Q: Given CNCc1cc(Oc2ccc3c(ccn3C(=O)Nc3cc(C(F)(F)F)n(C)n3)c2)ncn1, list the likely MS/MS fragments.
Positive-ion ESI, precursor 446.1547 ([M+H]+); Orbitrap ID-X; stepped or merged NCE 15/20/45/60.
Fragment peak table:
44.050 : 14 (C2H6N+)
70.029 : 100
96.044 : 12
123.079 : 14
134.060 : 16 (C8H8NO+)
143.060 : 37 (C9H7N2+)
157.076 : 21
169.076 : 15
184.087 : 14 (C11H10N3+)
212.082 : 86 (C12H10N3O+)
255.124 : 17 (C14H15N4O+)
446.154 : 88 (C20H19F3N7O2+)
